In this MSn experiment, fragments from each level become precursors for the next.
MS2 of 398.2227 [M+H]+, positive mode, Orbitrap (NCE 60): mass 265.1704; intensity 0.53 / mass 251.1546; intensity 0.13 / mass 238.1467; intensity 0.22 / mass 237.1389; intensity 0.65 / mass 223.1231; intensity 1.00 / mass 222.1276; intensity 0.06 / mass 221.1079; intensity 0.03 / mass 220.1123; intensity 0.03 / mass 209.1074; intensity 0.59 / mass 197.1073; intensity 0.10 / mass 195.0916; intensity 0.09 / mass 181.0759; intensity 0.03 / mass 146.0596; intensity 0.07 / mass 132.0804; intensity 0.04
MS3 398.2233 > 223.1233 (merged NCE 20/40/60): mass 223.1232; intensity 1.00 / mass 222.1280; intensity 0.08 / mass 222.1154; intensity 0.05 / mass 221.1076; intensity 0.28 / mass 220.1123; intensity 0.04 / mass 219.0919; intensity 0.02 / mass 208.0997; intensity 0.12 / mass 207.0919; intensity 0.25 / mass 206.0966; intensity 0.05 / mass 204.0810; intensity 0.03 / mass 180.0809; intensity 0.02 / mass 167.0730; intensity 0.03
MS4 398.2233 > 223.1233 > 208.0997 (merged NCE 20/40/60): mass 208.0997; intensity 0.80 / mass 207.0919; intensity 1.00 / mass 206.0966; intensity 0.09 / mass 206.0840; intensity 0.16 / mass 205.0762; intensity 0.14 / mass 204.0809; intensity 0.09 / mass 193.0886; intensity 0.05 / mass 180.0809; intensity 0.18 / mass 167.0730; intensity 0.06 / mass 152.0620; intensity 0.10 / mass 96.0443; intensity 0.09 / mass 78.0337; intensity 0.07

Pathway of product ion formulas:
C26H28N3O+ -(C11H13NO)-> C15H15N2+ -(CH3)-> C14H12N2+
FORMULA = C26H27N3O
NAME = STAT5-IN-2
SMILES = CC1(C)CCN(CCOc2ccc3[nH]ccc3c2)c2ccc(-c3cccnc3)cc21
